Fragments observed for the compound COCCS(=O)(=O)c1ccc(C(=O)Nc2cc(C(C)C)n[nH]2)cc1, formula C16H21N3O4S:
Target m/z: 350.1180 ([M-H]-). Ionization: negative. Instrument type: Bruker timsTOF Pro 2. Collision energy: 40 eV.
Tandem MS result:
big peaks, >30% at m/z 150.0675 [C7H8N3O-]	227.1066.
mid-size peaks, 5-30% at m/z 135.0442.
small peaks, <5% at m/z 134.0362 [C6H4N3O-]	139.9939	199.0435 [C9H11O3S-]	212.0829 [C12H10N3O-]	226.0990 [C13H12N3O-]	244.1083	318.0911 [C15H16N3O3S-]	350.1170 [C16H20N3O4S-].
